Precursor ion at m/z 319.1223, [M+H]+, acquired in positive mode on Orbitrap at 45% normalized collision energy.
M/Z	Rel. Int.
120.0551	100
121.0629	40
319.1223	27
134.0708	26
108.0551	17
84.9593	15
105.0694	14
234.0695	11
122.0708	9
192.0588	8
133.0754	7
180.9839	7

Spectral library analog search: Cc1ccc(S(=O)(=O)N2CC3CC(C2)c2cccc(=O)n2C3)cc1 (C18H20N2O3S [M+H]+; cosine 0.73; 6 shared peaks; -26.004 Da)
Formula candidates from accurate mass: C15H18N4O2S (-0.1 ppm), C15H24ClO3P (-0.4 ppm), C12H24F2O3S2 (+4.8 ppm); 29 CHNOPSFCl formulas within 5 ppm
Provide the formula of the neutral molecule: C15H18N4O2S
Label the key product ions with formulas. 134.0708 C7H8N3+; 122.0708 C6H8N3+; 121.0629 C6H7N3+; 120.0551 C6H6N3+; 108.0551 C5H6N3+; 105.0694 C8H9+
Structure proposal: Cc1ccc(C)c(S(=O)(=O)N2CC(Nc3ncccn3)C2)c1
